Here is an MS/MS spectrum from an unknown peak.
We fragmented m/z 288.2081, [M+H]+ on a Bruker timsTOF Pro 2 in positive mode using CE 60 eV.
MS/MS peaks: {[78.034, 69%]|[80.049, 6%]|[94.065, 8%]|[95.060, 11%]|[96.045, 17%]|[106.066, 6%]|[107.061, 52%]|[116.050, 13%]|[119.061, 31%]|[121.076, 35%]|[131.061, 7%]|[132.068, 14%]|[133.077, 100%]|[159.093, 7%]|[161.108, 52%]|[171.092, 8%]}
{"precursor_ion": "C17H26N3O+", "formula": "C17H25N3O", "rdbe": "7", "groups": "amide, aniline nitrogen, pyridine, piperidine", "smiles": "O=C(NCC1CCCC1)C1CCCN(c2ccccn2)C1"}
